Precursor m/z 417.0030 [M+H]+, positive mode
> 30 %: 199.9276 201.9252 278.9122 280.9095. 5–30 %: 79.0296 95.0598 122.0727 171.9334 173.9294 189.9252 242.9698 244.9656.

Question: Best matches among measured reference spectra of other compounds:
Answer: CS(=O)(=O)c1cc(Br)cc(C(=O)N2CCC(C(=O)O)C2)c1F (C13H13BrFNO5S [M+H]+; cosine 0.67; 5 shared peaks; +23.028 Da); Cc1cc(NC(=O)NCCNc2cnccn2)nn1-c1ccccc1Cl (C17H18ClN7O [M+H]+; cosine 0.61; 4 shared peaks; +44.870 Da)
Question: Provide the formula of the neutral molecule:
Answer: C14H14BrFN4O3S
Question: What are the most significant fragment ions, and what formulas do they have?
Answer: 278.9122 C8H5BrFO3S+
Question: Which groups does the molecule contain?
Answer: amide; sulfone; benzene ring; aryl fluoride; aryl bromide
Question: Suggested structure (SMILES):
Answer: CS(=O)(=O)c1cc(Br)cc(C(=O)NCCNc2cnccn2)c1F
Question: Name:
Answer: 5-bromo-2-fluoro-3-methanesulfonyl-N-{2-[(pyrazin-2-yl)amino]ethyl}benzamide
Question: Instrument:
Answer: Bruker timsTOF Pro 2
Question: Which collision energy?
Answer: 60 eV
Question: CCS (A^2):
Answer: 192.4
